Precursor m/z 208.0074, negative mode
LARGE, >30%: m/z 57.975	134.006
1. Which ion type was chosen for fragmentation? [M-H]-
2. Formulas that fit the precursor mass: C9H7NO3S (+0.1 ppm), C7H9F2NS2 (+1.1 ppm), C7HF2N5O (-1.1 ppm), C9H5ClFN3 (-4.4 ppm)
3. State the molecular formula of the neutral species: C9H7NO3S
4. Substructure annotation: carboxylic acid; benzene ring
5. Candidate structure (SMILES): O=C(O)Cn1sc(=O)c2ccccc21
6. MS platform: Orbitrap ID-X
7. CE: 60% (normalized)
